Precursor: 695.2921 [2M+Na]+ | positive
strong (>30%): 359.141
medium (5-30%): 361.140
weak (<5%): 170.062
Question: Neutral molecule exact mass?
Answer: 336.1508
Question: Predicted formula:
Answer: C17H24N2O3S
Question: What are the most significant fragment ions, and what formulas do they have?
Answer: 170.062 C6H13NNaOS+
Question: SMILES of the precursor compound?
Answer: CN(C(=O)NCC1CCOc2ccccc21)C1CCS(=O)CC1
Question: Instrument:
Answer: Bruker timsTOF Pro 2
Question: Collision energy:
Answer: stepped 20/40/60 eV
Question: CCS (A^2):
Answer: 249.1
